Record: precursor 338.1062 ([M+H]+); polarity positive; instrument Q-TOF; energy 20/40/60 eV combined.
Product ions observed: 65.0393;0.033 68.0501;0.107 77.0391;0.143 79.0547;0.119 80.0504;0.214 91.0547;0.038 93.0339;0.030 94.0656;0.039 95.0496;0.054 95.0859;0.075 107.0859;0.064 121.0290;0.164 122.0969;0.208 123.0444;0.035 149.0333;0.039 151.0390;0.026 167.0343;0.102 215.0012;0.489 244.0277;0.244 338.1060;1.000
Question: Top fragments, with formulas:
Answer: 244.0277 C9H10NO5S+, 215.0012 C8H7O5S+, 80.0504 C5H6N+
Question: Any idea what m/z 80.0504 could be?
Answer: C5H6N+
Question: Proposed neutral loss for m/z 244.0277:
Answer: C7H10
Question: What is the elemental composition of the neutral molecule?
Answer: C16H19NO5S
Question: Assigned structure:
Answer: COc1ccc(C(=O)O)cc1S(=O)(=O)N1CC2CC=CCC2C1
